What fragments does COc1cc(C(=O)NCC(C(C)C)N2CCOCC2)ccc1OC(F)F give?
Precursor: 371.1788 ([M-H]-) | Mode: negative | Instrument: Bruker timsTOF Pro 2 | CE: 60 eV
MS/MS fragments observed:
158.0182 1.000 <C7H4F2O2-> / 105.0332 0.314 <C7H5O-> / 158.0254 0.193 / 90.0089 0.189 / 164.0333 0.181 / 105.0366 0.178 / 138.0113 0.157 / 75.0261 0.130 / 75.0236 0.113 <C6H3-> / 89.0052 0.084 / 111.0236 0.075 / 118.0331 0.067
Collision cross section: 192.1
